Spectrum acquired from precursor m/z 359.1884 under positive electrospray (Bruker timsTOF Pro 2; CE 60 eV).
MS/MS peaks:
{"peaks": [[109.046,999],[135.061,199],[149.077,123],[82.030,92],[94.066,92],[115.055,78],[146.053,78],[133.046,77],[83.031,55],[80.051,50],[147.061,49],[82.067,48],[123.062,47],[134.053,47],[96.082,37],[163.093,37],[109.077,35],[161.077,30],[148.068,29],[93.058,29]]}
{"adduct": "[M+H]+", "formula": "C19H23FN4O2", "groups": "amide; benzene ring; pyrrolidine; aryl fluoride", "smiles": "CC1(Cn2cc(C(=O)N3CCC(Cc4ccc(F)cc4)C3)nn2)COC1", "name": "4-{3-[(4-fluorophenyl)methyl]pyrrolidine-1-carbonyl}-1-[(3-methyloxetan-3-yl)methyl]-1H-1,2,3-triazole"}
